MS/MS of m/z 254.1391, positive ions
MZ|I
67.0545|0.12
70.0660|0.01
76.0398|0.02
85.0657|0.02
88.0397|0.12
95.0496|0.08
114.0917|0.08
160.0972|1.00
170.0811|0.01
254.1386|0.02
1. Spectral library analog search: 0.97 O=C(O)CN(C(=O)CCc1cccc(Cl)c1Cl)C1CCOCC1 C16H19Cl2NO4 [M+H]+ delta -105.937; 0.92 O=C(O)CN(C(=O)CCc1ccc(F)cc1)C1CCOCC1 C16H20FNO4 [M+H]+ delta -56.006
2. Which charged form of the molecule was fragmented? [M+H]+
3. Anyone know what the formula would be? C13H19NO4
4. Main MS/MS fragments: 160.0972 C7H14NO3+, 114.0917 C6H12NO+, 95.0496 C6H7O+, 88.0397 C3H6NO2+, 67.0545 C5H7+
5. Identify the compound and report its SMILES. O=C(O)CN(C(=O)C1CC=CC1)C1CCOCC1
6. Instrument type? Bruker timsTOF Pro 2
7. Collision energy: 20 eV
